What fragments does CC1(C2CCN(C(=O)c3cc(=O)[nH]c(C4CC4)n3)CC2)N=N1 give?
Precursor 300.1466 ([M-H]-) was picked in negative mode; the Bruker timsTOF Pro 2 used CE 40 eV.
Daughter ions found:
WEAK (0-5%) | 65.9979 67.0058 [C3HNO-] 94.0163 109.0409 [C5H5N2O-] 148.0642
MEDIUM (5-30%) | 66.0340 [C4H4N-] 133.0406 [C7H5N2O-] 190.0619 [C9H8N3O2-] 272.1391 [C15H18N3O2-]
STRONG (30-100%) | 134.0482 135.0562 [C7H7N2O-]
Collision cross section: 178.6
